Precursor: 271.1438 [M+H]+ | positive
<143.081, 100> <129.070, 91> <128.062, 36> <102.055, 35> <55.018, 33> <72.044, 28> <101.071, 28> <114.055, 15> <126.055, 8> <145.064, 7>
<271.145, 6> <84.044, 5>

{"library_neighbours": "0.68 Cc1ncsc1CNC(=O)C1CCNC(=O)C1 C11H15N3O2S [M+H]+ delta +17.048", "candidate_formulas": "C16H18N2O2 (-1.1 ppm), C8H22N4O4S (+1.3 ppm), C7H20FN6O2P (-1.5 ppm), C11H21F3N2S (-4.6 ppm), C9H15FN8O (+4.6 ppm); 11 CHNOPSFCl formulas within 5 ppm", "formula": "C16H18N2O2", "smiles": "c1ccc2c(c1)C1CCC2N1C(=O)C1CN(C(C)=O)C1", "instrument": "Orbitrap ID-X", "collision_energy": "stepped or merged NCE 15/20/60"}
